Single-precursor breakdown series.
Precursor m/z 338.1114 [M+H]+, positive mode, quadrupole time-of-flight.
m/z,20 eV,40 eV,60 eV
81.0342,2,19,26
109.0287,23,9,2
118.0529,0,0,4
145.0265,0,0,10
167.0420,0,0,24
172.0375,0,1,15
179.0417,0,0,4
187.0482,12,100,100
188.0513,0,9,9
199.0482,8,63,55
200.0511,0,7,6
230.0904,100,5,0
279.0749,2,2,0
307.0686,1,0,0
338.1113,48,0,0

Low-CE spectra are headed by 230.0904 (C10H11F3N3+); high-CE spectra are headed by 187.0482 (C8H6F3N2+).
Annotate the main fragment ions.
230.0904 C10H11F3N3+; 199.0482 C9H6F3N2+; 187.0482 C8H6F3N2+; 167.0420 C8H5F2N2+; 109.0287 C6H5O2+
What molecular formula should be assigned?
C16H14F3N3O2
Molecular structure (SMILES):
CN(Cc1nc2cc(C(F)(F)F)ccc2[nH]1)C(=O)Cc1ccoc1
